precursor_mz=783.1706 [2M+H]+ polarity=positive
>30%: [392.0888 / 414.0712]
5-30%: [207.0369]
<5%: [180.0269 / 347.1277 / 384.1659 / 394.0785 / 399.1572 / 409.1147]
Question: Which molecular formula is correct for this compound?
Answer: C18H15F2N3O3S
Question: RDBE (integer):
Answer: 12
Question: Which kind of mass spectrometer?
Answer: Bruker timsTOF Pro 2
Question: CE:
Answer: stepped 20/40/60 eV
Question: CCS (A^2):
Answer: 268.1
